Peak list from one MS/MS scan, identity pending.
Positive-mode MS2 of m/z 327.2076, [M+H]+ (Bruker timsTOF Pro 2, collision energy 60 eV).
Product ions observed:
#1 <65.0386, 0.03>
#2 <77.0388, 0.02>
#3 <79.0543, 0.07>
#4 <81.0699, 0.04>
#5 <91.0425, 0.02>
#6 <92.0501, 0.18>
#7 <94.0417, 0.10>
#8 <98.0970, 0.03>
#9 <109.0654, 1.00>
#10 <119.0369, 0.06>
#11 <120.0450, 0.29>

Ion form [M+H]+; neutral M computed as 327.2076 - 1.0073 = 326.2003.
Elemental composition C20H26N2O2 (+2.7 ppm, RDBE 9), picked from 27 formulas within 10 ppm.
Observed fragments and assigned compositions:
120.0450 C7H6NO+, loss of C13H21NO
119.0369 C7H5NO+, loss of C13H22NO
109.0654 C7H9O+, loss of C13H18N2O
94.0417 C6H6O+, loss of C14H21N2O
92.0501 C6H6N+, loss of C14H21NO2
81.0699 C6H9+, loss of C14H18N2O2
79.0543 C6H7+, loss of C14H20N2O2
Annotation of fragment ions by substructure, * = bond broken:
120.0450 *Nc1ccc(C(*)=O)cc1
119.0369 *Nc1ccc(C(*)=O)cc1
109.0654 *Cc1ccc(CC)o1
94.0417 *c1ccc(CC)o1
Answer: C20H26N2O2, CCc1ccc(CNc2ccc(C(=O)N3CCCCC3C)cc2)o1
